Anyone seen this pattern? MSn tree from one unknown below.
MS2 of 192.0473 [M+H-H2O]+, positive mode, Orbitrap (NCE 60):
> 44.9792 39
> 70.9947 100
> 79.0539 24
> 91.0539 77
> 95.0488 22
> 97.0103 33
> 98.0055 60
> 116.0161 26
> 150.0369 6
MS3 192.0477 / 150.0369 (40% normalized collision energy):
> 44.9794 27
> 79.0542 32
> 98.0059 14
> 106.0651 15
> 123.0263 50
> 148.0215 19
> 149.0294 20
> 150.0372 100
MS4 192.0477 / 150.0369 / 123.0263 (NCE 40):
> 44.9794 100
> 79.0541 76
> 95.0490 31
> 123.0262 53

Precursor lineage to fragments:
C10H10NOS+, minus C2H2O gives C8H8NS+, minus CHN gives C7H7S+
{"formula": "C10H11NO2S", "smiles": "O=C(O)C1C2CCC1(c1cscn1)C2"}
